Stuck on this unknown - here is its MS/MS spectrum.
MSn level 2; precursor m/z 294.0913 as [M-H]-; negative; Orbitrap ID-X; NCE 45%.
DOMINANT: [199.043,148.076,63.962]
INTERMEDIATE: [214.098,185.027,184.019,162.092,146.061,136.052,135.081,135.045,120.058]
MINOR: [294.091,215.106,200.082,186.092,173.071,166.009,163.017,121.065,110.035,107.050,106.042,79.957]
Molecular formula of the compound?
C13H17N3O3S
In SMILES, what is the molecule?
COc1cc(C)c(S(=O)(=O)Nc2cn[nH]c2C)cc1C
